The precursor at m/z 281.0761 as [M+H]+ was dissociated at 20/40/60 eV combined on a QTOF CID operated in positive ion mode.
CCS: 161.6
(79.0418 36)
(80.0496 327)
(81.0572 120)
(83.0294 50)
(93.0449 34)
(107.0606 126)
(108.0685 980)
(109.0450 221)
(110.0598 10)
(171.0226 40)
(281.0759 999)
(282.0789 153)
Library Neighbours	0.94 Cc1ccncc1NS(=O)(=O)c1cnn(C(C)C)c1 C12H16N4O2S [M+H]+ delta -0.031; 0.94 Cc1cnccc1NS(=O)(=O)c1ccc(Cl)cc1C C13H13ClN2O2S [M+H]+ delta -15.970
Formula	C13H13FN2O2S
Fragments	171.0226 C6H7N2O2S+, 109.0450 C7H6F+, 108.0685 C6H8N2+, 107.0606 C6H7N2+, 80.0496 C5H6N+
Diagnostic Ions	109.0450 = fluorobenzyl
Groups	sulfonamide, benzene ring, pyridine, aryl fluoride
Smiles	Cc1cnccc1NS(=O)(=O)c1ccc(F)cc1C
